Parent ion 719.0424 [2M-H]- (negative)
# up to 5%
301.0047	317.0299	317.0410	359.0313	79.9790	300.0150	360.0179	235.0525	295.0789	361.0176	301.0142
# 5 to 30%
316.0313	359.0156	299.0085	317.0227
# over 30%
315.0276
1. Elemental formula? C16H12N2O4S2
2. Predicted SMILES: NS(=O)(=O)c1ccc(-c2csc(-c3cccc(C(=O)O)c3)n2)cc1
3. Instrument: Bruker timsTOF Pro 2
4. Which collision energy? 60 eV
5. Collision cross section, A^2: 204.1
